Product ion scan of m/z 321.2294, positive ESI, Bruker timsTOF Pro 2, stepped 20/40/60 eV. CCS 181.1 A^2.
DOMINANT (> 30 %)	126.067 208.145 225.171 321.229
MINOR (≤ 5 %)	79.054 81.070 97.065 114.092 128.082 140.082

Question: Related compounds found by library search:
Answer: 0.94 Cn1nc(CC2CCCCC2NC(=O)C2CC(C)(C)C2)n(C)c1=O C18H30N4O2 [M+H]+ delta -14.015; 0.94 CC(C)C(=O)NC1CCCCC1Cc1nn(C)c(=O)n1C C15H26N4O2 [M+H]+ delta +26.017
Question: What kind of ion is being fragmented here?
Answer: [M+H]+
Question: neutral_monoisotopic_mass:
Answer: 320.2212
Question: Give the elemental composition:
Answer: C17H28N4O2
Question: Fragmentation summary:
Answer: 225.171 C11H21N4O+; 208.145 C11H18N3O+; 126.067 C5H8N3O+; 81.070 C6H9+
Question: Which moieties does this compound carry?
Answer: amide
Question: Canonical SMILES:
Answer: CC1CC(C(=O)NC2CCCCC2Cc2nn(C)c(=O)n2C)C1
